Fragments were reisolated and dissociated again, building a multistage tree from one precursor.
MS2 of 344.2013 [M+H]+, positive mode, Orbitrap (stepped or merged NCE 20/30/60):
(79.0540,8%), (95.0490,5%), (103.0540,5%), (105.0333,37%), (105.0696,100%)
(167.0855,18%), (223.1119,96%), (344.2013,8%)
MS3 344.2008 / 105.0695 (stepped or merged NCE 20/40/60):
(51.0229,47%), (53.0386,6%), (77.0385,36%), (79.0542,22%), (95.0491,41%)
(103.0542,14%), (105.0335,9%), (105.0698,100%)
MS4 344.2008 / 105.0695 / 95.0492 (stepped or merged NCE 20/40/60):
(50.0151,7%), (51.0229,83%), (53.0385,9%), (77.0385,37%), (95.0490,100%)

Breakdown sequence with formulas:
C24H26NO+, minus C16H17NO gives C8H9+
Formula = C24H25NO
Smiles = CC(c1ccccc1)N1CCC1C(O)(c1ccccc1)c1ccccc1
